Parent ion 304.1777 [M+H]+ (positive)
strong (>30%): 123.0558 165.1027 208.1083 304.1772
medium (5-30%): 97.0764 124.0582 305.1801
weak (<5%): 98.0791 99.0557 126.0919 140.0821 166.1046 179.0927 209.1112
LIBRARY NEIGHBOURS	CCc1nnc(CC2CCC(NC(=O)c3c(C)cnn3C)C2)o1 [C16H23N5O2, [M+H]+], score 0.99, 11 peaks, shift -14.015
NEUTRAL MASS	303.1695
FORMULA	C15H21N5O2
FRAGMENTS	208.1083 C10H14N3O2+, 165.1027 C9H13N2O+, 123.0558 C6H7N2O+, 97.0764 C5H9N2+
SMILES	Cc1nnc(CC2CCC(NC(=O)c3c(C)cnn3C)C2)o1
NAME	1,4-dimethyl-N-[(1S,3R)-3-[(5-methyl-1,3,4-oxadiazol-2-yl)methyl]cyclopentyl]-1H-pyrazole-5-carboxamide
INSTRUMENT	Bruker timsTOF Pro 2
COLLISION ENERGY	20 eV
CCS	171.8
